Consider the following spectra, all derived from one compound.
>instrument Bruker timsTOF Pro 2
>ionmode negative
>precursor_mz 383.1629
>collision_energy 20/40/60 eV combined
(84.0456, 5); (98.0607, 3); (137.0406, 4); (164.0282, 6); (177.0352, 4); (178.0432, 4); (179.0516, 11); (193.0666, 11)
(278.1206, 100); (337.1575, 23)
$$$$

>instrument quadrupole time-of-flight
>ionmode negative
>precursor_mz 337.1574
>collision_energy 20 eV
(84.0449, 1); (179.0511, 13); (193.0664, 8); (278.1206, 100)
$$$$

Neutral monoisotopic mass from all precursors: 338.1647 from 383.1629 as [M+HCOO]-; 338.1647 from 337.1574 as [M-H]-.
Question: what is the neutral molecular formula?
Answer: C17H23FN2O4
Question: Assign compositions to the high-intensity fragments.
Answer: from the [M+HCOO]- precursor, 337.1575 C17H22FN2O4-, 278.1206 C15H17FNO3-, 193.0666 C11H10FO2-, 179.0516 C10H8FO2-, 164.0282 C9H5FO2-
Question: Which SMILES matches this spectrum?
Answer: COc1ccc(CCC(=O)N2CCCC(O)(CC(N)=O)C2)cc1F
